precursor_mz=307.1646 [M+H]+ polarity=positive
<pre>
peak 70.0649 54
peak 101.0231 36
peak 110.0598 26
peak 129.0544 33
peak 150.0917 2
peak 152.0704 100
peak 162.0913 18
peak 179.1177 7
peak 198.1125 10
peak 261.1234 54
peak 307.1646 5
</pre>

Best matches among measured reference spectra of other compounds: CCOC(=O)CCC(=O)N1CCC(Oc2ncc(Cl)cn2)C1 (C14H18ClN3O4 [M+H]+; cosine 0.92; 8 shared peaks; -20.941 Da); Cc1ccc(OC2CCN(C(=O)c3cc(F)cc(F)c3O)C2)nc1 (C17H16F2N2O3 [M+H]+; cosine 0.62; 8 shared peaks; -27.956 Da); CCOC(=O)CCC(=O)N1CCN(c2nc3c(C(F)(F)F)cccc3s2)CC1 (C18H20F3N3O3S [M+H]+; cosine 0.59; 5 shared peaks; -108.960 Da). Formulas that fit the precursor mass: C11H23ClN6O2 (+0.7 ppm), C16H22N2O4 (-2.1 ppm), C11H22F4N2O3 (+2.2 ppm), C7H21F3N8S (+3.7 ppm); 12 CHNOPSFCl formulas within 5 ppm. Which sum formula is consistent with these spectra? C16H22N2O4. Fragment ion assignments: 261.1234 C14H17N2O3+; 152.0704 C8H10NO2+; 129.0544 C6H9O3+; 101.0231 C4H5O3+; 70.0649 C4H8N+. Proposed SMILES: CCOC(=O)CCC(=O)N1CCC(Oc2ccc(C)cn2)C1. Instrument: Orbitrap ID-X. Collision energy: NCE 30%.
